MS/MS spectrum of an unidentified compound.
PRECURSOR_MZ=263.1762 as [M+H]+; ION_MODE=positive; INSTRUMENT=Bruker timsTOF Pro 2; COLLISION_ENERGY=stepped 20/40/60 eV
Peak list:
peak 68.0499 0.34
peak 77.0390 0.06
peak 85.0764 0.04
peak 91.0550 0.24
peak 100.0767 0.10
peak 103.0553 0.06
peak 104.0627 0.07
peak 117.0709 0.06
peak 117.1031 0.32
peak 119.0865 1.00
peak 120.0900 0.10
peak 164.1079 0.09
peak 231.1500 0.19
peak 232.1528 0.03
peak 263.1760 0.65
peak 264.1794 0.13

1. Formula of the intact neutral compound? C15H22N2O2
2. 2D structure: COC1CNCC1NC(=O)Cc1cc(C)ccc1C
